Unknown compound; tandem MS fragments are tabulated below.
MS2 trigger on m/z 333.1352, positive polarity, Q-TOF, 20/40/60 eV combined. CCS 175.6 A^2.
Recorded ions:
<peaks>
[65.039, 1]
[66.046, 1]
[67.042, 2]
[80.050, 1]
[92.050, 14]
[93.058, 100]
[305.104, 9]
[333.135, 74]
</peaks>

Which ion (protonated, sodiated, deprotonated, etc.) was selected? [M+H]+
Chemical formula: C19H16N4O2
Which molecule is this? 1-(3-{3-[(pyridin-3-yl)methoxy]phenyl}-1,2,4-oxadiazol-5-yl)cyclobutane-1-carbonitrile
In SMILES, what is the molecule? N#CC1(c2nc(-c3cccc(OCc4cccnc4)c3)no2)CCC1
